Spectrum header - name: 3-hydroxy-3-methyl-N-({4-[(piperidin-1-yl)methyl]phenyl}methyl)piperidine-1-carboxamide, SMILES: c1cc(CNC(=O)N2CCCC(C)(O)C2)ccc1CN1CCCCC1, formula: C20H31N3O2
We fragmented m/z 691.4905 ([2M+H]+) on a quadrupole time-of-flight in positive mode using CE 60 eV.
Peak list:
m/z 91.0548 11.5 C7H7+; 96.0815 25.0 C6H10N+; 98.0968 17.0 C6H12N+; 116.1077 4.0 C6H14NO+; 151.0873 6.8 C8H11N2O+; 231.1499 9.8 C14H19N2O+; 243.1495 32.5 C15H19N2O+; 261.1605 100.0 C15H21N2O2+; 328.2392 4.2 C20H30N3O+; 346.2501 99.2 C20H32N3O2+
